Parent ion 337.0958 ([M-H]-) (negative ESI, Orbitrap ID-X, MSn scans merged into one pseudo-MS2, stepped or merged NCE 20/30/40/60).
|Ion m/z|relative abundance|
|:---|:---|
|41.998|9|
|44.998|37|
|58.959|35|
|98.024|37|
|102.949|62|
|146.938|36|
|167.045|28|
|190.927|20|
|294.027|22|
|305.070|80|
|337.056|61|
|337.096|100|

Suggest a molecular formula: C16H19ClN2O4. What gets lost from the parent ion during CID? CH4O (methanol) to 305.070. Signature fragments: 41.998 = cyanate. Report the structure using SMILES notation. COC(C)(CNC(=O)CN1C(=O)CCC1=O)c1cccc(Cl)c1.
